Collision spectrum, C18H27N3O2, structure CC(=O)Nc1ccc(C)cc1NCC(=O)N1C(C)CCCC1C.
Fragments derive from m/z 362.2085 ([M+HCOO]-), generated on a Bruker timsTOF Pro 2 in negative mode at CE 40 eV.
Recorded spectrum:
110.098 16 C7H12N-
131.062 30 C8H7N2-
133.077 3 C8H9N2-
143.062 5 C9H7N2-
161.072 100 C9H9N2O-
175.088 10 C10H11N2O-
203.082 6 C11H11N2O2-
316.204 2 C18H26N3O2-
